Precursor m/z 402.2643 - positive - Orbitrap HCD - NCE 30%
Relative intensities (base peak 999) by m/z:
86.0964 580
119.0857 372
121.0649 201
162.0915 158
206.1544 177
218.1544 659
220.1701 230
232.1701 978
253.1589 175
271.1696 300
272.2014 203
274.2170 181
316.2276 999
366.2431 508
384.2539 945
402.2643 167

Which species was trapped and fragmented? [M+H]+. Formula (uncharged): C24H35NO4. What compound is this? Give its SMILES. CC1=CC2C=C(C)C(C)C3C(CC(C)C)NC(=O)C23OC(=O)C=CCC(O)CC1.
